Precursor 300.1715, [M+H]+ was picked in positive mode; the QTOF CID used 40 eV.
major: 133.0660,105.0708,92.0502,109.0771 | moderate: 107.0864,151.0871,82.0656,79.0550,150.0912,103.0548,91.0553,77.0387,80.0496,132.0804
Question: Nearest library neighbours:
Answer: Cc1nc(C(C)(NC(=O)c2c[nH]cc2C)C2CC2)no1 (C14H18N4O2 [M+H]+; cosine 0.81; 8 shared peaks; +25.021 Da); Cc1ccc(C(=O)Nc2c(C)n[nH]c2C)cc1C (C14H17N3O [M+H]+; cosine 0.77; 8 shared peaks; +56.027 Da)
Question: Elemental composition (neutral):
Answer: C17H21N3O2
Question: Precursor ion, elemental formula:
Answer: C17H22N3O2+
Question: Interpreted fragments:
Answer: 133.0660 C9H9O+, 105.0708 C8H9+, 92.0502 C6H6N+
Question: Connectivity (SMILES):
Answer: o1nc(C(C)(NC(=O)c2cc(C)ccc2C)C2CC2)nc1C
